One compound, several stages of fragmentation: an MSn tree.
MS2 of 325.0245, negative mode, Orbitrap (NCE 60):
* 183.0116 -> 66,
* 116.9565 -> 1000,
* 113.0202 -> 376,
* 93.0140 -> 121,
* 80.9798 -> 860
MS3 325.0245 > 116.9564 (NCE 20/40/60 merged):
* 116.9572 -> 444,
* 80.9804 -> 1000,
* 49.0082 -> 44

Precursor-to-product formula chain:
C14H14ClN2OS2- -(C10H12N2OS)-> C4H2ClS-
- Ion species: [M-H]-
- What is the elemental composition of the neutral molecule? C14H15ClN2OS2
- Give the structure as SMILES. O=C(NC1CCN(Cc2ccsc2)C1)c1ccc(Cl)s1
